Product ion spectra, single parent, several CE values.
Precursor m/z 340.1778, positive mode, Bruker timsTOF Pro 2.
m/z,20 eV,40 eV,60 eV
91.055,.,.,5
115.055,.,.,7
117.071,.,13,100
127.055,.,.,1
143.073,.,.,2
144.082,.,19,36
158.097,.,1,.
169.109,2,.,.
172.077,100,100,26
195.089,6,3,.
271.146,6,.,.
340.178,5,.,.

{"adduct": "[M+H]+", "fragments": "172.077 C11H10NO+; 144.082 C10H10N+", "formula": "C18H21N5O2", "smiles": "Cc1ccc2[nH]c(C(=O)N3CCOC(Cn4ccnn4)C3)cc2c1C"}
